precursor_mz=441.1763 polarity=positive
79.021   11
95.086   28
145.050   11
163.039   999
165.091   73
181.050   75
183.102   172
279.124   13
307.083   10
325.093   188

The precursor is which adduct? [M+H]+
Neutral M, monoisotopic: 440.1682
Formula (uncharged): C21H28O10
Which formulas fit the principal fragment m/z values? 325.093 C15H17O8+; 183.102 C10H15O3+; 163.039 C9H7O3+
Instrument: Orbitrap ID-X
CE: NCE 15%
